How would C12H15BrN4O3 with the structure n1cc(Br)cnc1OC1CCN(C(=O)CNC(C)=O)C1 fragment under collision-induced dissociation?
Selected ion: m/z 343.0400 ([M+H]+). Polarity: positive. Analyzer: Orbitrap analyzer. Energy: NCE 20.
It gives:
S (30-100%): [70.0649 [C4H8N+] 244.0080 [C8H11BrN3O+]]
M (5-30%): [301.0288 [C10H14BrN4O2+]]
